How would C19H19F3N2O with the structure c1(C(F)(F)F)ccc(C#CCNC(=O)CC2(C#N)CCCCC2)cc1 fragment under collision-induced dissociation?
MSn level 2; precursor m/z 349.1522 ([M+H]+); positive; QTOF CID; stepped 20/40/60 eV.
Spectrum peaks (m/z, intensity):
Mz: [349.1528,183.0423,201.0529,95.0858,200.0685,133.0451,81.0700,122.0966,181.0461,182.0375,179.1184,153.0516]
I: [1000,298,235,120,85,85,60,45,33,29,23,20]
annotation: ["C19H20F3N2O+","C10H6F3+",null,"C7H11+","C10H9F3N+","C9H6F+","C6H9+","C8H12N+",null,null,"C10H15N2O+","C9H7F2+"]
CCS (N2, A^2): 186.1
